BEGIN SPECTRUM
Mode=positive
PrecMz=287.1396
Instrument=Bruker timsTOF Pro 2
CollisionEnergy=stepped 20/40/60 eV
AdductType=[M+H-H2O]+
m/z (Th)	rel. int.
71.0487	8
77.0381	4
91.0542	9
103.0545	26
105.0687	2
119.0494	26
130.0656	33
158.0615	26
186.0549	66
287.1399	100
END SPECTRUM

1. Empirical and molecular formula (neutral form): C16H20N2O4
2. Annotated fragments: 186.0549 C11H8NO2+; 158.0615 C10H8NO+; 130.0656 C9H8N+; 91.0542 C7H7+; 71.0487 C4H7O+
3. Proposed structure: COCC(O)CN(C)C(=O)c1ncoc1-c1ccc(C)cc1
